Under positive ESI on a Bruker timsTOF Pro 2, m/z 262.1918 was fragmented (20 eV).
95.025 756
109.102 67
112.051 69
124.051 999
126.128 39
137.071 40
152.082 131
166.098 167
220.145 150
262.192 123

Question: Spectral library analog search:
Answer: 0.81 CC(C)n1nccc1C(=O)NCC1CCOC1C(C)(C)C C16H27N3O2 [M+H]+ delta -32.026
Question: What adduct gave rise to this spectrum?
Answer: [M+H]+
Question: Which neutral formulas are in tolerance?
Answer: C15H23N3O (+1.6 ppm), C12H24FN3O2 (-2.8 ppm), C13H28NO2P (-4.8 ppm), C14H28ClNO (-5.4 ppm), C8H20FN9 (+7.5 ppm)
Question: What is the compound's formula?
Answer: C15H23N3O
Question: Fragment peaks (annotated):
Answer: 220.145 C12H18N3O+; 166.098 C8H12N3O+; 152.082 C7H10N3O+; 137.071 C7H9N2O+; 126.128 C8H16N+; 124.051 C5H6N3O+; 109.102 C8H13+; 95.025 C4H3N2O+
Question: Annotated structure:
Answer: CC(C)n1nccc1C(=O)N1CC(C)(C)C1C1CC1
Question: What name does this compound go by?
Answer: 5-(2-cyclopropyl-3,3-dimethylazetidine-1-carbonyl)-1-(propan-2-yl)-1H-pyrazole
